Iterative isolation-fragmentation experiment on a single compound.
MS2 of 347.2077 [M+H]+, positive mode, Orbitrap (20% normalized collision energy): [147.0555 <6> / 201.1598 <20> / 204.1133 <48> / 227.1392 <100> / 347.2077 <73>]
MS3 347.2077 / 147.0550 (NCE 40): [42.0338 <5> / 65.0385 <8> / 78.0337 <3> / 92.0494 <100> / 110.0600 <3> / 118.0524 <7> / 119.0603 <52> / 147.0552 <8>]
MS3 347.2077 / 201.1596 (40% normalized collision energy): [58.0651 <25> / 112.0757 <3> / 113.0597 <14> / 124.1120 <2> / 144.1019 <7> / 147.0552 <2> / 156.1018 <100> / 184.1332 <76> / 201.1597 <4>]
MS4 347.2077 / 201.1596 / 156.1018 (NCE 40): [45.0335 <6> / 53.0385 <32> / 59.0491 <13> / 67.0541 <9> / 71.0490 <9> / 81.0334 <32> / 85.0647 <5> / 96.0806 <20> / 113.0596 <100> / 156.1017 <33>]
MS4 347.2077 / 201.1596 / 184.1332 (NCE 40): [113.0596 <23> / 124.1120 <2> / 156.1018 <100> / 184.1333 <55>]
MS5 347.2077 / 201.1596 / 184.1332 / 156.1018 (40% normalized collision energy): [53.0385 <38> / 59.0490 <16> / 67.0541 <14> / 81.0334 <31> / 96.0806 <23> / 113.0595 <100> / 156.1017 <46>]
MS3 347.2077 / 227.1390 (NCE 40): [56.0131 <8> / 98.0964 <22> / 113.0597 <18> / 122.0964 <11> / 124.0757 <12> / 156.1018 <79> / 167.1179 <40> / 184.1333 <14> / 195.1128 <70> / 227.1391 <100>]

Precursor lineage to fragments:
C18H27N4O3+, minus C10H20N2O2 gives C8H7N2O+
C18H27N4O3+, minus C8H6N2O gives C10H21N2O2+, minus C2H7N gives C8H14NO2+
C18H27N4O3+, minus C8H6N2O gives C10H21N2O2+, minus H3N gives C10H18NO2+, minus C2H4 gives C8H14NO2+
C18H27N4O3+, minus C7H8N2 gives C11H19N2O3+
formula: C18H26N4O3
smiles: Cn1ccc2[nH]c(C(=O)NCCCN3CCC(C(=O)OC)CC3)cc21
